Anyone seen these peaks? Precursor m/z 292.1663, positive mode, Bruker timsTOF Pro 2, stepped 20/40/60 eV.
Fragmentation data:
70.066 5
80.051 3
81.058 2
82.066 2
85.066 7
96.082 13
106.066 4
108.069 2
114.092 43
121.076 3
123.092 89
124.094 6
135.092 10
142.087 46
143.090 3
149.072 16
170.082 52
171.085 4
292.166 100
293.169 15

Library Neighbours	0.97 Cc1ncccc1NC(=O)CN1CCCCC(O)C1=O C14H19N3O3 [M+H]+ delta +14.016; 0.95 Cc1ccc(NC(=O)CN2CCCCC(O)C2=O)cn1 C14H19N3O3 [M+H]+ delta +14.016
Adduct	[M+H]+
Candidate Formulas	C15H21N3O3 (+2.5 ppm), C10H22ClN7O (+5.5 ppm), C13H18FN7 (-6.0 ppm), C12H25N3O3S (-9.1 ppm); 15 CHNOPSFCl formulas within 10 ppm
Formula	C15H21N3O3
Precursor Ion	C15H22N3O3+
Fragments	170.082 C8H12NO3+, 142.087 C7H12NO2+, 123.092 C7H11N2+
Smiles	C(C(=O)Nc1ccc(C)nc1C)N1CCCCC(O)C1=O
